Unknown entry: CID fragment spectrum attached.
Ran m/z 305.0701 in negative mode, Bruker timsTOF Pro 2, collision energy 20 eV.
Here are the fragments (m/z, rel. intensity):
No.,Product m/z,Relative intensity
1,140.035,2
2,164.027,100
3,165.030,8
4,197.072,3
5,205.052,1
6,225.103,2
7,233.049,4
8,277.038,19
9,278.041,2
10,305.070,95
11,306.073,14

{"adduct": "[M-H]-", "fragments": "277.038 C13H10ClN2O3-; 233.049 C12H10ClN2O-; 164.027 C9H7ClN-", "neutral_losses": "C2H4 (ethylene) to 277.038", "formula": "C15H15ClN2O3", "smiles": "Cn1c(C(=O)NC2(C(=O)O)CCC2)c(Cl)c2ccccc21"}
